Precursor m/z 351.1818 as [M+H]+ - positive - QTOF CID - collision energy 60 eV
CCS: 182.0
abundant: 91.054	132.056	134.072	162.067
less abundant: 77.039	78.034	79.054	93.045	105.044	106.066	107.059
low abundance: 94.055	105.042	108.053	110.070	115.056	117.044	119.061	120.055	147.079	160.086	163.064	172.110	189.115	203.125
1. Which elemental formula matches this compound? C20H22N4O2
2. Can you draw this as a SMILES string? Cc1[nH]nc2ncc(C(=O)N3CCC(OCc4ccccc4)CC3)cc12
